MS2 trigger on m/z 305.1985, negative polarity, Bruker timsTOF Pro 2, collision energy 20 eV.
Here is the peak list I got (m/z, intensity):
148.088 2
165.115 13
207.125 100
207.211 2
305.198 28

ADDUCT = [M-H]-
NEUTRAL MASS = 306.2056
CANDIDATE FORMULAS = C16H26N4O2 (+0.7 ppm), C9H23FN10O (+5.7 ppm), C16H31FO2S (+9.5 ppm); 12 CHNOPSFCl formulas within 10 ppm
FORMULA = C16H26N4O2
GROUPS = amide; alcohol; piperidine
SMILES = O=C(CC1(O)CCCCC1)N1CCCCC1c1n[nH]c(C)n1
